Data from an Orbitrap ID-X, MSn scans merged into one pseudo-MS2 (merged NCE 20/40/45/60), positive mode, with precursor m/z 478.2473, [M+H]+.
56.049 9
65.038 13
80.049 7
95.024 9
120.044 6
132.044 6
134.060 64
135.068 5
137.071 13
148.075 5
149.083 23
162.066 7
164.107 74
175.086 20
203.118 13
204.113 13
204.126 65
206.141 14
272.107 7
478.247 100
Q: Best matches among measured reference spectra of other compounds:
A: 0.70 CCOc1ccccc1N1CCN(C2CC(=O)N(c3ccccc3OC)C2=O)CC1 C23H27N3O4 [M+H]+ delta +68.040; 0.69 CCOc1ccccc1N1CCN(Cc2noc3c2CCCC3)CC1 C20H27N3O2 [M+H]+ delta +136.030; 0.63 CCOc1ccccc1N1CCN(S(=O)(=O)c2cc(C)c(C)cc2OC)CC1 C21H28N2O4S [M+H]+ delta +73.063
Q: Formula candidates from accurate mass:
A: C21H37F2N5OS2 (-1.5 ppm), C23H35N5O4S (-2.0 ppm), C21H40ClF3NO3P (+2.9 ppm), C20H36FN5O5S (-4.4 ppm); 80 CHNOPSFCl formulas within 5 ppm
Q: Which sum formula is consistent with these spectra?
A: C23H35N5O4S
Q: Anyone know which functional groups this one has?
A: amide, aniline nitrogen, sulfonamide, benzene ring, piperazine, pyrazole
Q: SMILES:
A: CCCCNC(=O)c1cn(CCC)nc1S(=O)(=O)N1CCN(c2ccccc2OCC)CC1
Q: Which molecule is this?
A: N-butyl-3-{[4-(2-ethoxyphenyl)piperazin-1-yl]sulfonyl}-1-propyl-1H-pyrazole-4-carboxamide
